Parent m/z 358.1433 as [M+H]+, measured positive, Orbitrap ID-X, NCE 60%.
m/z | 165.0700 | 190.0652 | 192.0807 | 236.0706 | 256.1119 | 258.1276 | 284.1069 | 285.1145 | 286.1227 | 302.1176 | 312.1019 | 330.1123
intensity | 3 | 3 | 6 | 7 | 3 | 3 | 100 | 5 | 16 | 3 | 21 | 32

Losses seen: C2H4 (ethylene) to 330.1123; C2H6O (ethanol) to 312.1019; C3H6O2 (C3H6O2 (methyl acetate or propionic acid)) to 284.1069
Proposed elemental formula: C23H19NO3
Anyone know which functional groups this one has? ester; phenol; benzene ring; pyridine
Molecular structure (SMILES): CCOC(=O)Cc1cc(-c2ccccc2O)nc2ccc3ccccc3c12
